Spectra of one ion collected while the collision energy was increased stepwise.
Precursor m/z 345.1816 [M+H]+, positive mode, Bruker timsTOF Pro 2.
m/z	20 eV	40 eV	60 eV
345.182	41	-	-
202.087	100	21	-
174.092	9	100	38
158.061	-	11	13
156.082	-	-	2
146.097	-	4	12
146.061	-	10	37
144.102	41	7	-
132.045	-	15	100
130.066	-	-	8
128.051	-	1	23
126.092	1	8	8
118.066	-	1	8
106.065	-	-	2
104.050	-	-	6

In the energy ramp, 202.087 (C12H12NO2+) starts as the base peak and 132.045 (C8H6NO+) ends as it.
Formula	C19H24N2O4
Smiles	O=C(O)CC1CCCN(C(=O)CCC2Cc3ccccc3NC2=O)C1
